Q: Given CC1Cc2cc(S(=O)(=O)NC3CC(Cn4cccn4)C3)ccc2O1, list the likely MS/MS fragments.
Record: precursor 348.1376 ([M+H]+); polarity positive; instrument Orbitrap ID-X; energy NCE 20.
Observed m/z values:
348.1377:999[C17H22N3O3S+] 197.0270:883[C9H9O3S+] 135.0918:692[C8H11N2+] 214.0648:554 280.1008:105[C14H18NO3S+] 148.0871:84[C8H10N3+] 67.0543:67[C5H7+] 69.0448:58[C3H5N2+] 84.0809:33[C5H10N+] 181.0323:30[C9H9O2S+] 149.0598:30 161.0713:29 122.0840:27[C7H10N2+] 149.0948:22[C8H11N3+]
